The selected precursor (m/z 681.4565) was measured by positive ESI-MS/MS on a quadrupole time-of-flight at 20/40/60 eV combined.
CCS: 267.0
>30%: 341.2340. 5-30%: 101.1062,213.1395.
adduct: [2M+H]+
formula: C20H28N4O
fragments: 341.2340 C20H29N4O+, 213.1395 C14H17N2+, 101.1062 C5H13N2+
smiles: C1CCC(Nc2ccc(CC(=O)N3CCN(C)CC3)cc2)CC1C#N
